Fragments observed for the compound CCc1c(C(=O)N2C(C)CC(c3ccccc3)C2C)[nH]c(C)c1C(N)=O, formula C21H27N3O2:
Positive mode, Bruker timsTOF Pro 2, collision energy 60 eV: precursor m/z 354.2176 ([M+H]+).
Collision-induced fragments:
> 30 %	91.055; 115.055; 117.070; 134.060; 162.055
5–30 %	77.039; 79.055; 93.034; 93.058; 105.070; 106.066; 108.081; 129.070; 130.077; 131.086; 136.076
≤ 5 %	80.050; 103.055; 161.073; 179.082
Collision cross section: 191.3
